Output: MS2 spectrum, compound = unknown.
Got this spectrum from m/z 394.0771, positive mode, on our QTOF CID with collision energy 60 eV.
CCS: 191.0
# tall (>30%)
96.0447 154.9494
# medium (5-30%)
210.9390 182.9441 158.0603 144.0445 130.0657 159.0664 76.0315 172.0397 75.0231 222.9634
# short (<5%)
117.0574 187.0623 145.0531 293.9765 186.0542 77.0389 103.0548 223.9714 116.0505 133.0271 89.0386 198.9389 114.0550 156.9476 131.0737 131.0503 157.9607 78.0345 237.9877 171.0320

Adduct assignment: [M+H]+. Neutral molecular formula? C17H20BrN3O3. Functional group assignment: amide; primary amine; benzene ring; piperidine; aryl bromide. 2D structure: Cc1cc(COc2ccc(C(=O)N3CCC(N)CC3)cc2Br)no1. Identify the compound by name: 1-{3-bromo-4-[(5-methyl-1,2-oxazol-3-yl)methoxy]benzoyl}piperidin-4-amine.
